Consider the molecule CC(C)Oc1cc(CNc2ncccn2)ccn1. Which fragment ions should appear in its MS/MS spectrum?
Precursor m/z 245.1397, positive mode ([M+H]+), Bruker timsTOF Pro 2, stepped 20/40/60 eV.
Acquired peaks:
78.035 <3%> <C5H4N+> | 80.050 <21%> <C5H6N+> | 96.055 <19%> <C4H6N3+> | 158.072 <7%> | 203.094 <100%> <C10H11N4O+>
